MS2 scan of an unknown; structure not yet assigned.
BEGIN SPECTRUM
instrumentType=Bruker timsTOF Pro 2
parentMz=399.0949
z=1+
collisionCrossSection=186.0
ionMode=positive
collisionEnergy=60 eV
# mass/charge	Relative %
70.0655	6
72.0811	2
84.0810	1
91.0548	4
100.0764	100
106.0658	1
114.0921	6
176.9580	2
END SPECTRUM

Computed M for [M+H]+: 399.0949 - 1.0073 = 398.0876
Elemental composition C18H20ClFN2O3S (+2.3 ppm, RDBE 9), picked from 218 formulas within 10 ppm.
Peak-by-peak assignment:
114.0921 C6H12NO+, loss of C12H9ClFNO2S
100.0764 C5H10NO+, loss of C13H11ClFNO2S; methylene-morpholinium
70.0655 C4H8N+, loss of C14H13ClFNO3S
Likely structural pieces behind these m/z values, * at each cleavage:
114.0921 *CCN1CCOCC1
100.0764 *CN1CCOCC1
It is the C18H20ClFN2O3S compound drawn as O=S(=O)(c1ccc(F)c(Cl)c1)N(CCN1CCOCC1)c1ccccc1.
